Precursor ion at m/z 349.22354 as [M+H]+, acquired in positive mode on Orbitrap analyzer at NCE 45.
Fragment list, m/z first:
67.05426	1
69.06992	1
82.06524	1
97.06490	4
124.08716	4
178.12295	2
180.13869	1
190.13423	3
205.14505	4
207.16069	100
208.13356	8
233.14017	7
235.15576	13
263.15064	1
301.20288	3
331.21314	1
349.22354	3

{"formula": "C18H28N4O3", "smiles": "O=C(C(O)C1CCOCC1)N1CCC(c2nnc3n2CCCC3)CC1", "name": "2-hydroxy-2-(oxan-4-yl)-1-(4-{5H,6H,7H,8H-[1,2,4]triazolo[4,3-a]pyridin-3-yl}piperidin-1-yl)ethan-1-one"}
